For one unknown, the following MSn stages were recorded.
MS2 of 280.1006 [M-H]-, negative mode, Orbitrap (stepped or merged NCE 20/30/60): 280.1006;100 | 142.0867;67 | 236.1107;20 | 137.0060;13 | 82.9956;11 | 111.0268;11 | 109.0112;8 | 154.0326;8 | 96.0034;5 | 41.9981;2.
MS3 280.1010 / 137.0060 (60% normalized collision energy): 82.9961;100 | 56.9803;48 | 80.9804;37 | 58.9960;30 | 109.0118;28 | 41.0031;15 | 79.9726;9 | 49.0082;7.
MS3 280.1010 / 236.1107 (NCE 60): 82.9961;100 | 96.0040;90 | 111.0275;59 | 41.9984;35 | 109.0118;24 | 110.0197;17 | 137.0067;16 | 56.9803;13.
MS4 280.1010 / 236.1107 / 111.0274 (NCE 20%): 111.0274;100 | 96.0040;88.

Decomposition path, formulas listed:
C14H18NO3S-, minus C7H13NO2 gives C7H5OS-
C14H18NO3S-, minus CO2 gives C13H18NOS-, minus C7H11NO gives C6H7S-
Question: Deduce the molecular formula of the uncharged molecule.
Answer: C14H19NO3S
Question: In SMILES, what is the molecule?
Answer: O=C(O)CC1CCN(C(=O)CCc2ccsc2)CC1
